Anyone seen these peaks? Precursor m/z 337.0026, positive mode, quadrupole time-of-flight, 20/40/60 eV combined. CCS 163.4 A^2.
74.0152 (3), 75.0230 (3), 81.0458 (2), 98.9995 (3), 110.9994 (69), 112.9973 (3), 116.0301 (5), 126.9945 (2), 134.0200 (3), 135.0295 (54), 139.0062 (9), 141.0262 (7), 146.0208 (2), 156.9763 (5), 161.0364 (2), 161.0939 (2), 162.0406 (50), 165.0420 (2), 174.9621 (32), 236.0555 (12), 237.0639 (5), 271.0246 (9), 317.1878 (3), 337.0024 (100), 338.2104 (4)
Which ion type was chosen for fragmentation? [M+H]+. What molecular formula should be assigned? C12H8ClF3N2O2S. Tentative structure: FC(F)(F)c1ccnc(NS(=O)(=O)c2ccccc2Cl)c1. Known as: 2-chloro-N-[4-(trifluoromethyl)pyridin-2-yl]benzene-1-sulfonamide.
